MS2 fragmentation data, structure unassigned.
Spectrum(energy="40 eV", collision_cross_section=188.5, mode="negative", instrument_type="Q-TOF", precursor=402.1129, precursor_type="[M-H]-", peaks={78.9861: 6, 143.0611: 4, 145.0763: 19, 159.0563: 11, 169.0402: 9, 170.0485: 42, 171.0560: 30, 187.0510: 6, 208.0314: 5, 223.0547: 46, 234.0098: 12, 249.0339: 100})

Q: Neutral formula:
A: C19H21N3O5S
Q: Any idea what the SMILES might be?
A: CS(=O)(=O)Cc1nc2ccccc2n1CC(=O)N1CCOCC1c1ccco1
